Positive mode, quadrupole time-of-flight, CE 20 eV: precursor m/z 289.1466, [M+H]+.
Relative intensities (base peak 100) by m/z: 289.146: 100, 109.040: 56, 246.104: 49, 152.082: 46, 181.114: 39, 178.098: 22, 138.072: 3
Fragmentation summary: 246.104 C13H13FN3O+, 181.114 C10H14FN2+, 178.098 C9H12N3O+, 152.082 C7H10N3O+, 109.040 C5H5N2O+. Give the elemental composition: C15H17FN4O. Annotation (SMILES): c1(N2CCN(C(=O)c3cc(C)n[nH]3)CC2)ccccc1F.
